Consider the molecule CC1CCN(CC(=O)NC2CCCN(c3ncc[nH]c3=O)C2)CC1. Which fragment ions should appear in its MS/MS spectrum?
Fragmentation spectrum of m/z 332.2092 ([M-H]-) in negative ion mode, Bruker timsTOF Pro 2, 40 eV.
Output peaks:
strong (>30%): 176.082 193.109
medium (5-30%): 155.119 [C8H15N2O-] 332.209
weak (<5%): 109.030 122.034 [C5H4N3O-] 148.049 [C7H6N3O-] 155.128
CCS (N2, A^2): 178.4
